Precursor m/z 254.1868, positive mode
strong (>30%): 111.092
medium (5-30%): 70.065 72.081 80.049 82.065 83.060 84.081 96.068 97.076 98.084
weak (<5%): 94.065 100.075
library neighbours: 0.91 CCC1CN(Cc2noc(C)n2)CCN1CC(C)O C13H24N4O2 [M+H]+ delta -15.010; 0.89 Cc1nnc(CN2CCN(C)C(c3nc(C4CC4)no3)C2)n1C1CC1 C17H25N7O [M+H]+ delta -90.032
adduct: [M+H]+
candidate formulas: C13H23N3O2 (+2.0 ppm), C10H24FN3O3 (-2.6 ppm), C8H24ClN7 (+5.3 ppm)
formula: C13H23N3O2
precursor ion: C13H24N3O2+
fragments: 111.092 C6H11N2+, 97.076 C5H9N2+, 82.065 C5H8N+
smiles: Cc1cc(CN2CCN(CC(C)O)C(C)C2)no1
instrument: Bruker timsTOF Pro 2
collision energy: 60 eV
ccs: 159.2
